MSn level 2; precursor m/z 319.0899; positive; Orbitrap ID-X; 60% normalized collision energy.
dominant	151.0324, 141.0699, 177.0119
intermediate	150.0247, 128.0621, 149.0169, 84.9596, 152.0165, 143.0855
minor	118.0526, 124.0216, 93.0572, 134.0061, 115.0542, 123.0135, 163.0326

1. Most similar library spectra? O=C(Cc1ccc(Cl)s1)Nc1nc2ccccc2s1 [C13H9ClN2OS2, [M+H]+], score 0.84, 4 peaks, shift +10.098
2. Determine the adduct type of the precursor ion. [M+H]+
3. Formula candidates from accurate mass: C19H14N2OS (-0.2 ppm), C17H16FO3P (+1.6 ppm), C9H20FN2O5PS (+3.7 ppm); 36 CHNOPSFCl formulas within 5 ppm
4. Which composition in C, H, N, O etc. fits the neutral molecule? C19H14N2OS
5. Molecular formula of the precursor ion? C19H15N2OS+
6. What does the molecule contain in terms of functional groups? amide, benzene ring, thiazole
7. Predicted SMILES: c12cc(NC(=O)Cc3cccc4ccccc34)ccc1scn2
